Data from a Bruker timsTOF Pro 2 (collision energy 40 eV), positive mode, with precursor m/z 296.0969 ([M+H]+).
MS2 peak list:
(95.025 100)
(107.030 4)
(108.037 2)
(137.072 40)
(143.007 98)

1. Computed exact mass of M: 295.0888
2. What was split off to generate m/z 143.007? C7H11N3O
3. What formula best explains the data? C14H15ClFN3O
4. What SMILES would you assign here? CC(C)n1cnc(C(=O)NCc2ccc(Cl)cc2F)c1
